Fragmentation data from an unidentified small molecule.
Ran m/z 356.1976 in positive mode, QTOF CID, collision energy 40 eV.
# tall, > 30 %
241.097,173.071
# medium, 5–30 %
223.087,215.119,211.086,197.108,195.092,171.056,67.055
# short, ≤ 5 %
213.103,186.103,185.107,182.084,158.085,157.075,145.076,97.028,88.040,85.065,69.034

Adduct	[M+H]+
Fragments	241.097 C14H13N2O2+; 223.087 C14H11N2O+; 215.119 C13H15N2O+; 211.086 C13H11N2O+; 197.108 C13H13N2+; 173.071 C10H9N2O+; 171.056 C10H7N2O+; 67.055 C5H7+
Formula	C20H25N3O3
Groups	amide, alcohol, benzene ring, imidazole
Smiles	CN(CC1CC(O)C1)C(=O)C1CCOC1c1nccn1-c1ccccc1
